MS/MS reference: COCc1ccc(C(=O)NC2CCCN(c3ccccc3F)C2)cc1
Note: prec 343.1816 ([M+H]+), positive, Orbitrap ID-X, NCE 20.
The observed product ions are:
mz_array = np.array([343.1812, 232.1333, 178.1027, 149.0596])
intensity_array = np.array([84, 22, 100, 23])
